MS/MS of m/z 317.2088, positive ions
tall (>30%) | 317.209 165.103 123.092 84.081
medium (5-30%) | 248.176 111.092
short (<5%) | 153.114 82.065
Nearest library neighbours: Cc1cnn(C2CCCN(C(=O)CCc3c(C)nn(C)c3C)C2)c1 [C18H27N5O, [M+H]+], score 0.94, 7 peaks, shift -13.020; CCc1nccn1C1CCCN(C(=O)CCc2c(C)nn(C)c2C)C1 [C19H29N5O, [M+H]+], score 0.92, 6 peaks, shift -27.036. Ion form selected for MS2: [M+H]+. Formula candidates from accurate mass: C16H24N6O (+1.2 ppm), C14H29N4O2P (-4.1 ppm), C20H28O3 (-7.3 ppm); 17 CHNOPSFCl formulas within 10 ppm. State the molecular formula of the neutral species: C16H24N6O. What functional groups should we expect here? amide, piperidine, pyrazole. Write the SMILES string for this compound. Cc1nn(C)c(C)c1CCC(=O)N1CCCC(n2cncn2)C1. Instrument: Bruker timsTOF Pro 2. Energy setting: stepped 20/40/60 eV. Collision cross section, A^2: 164.6.
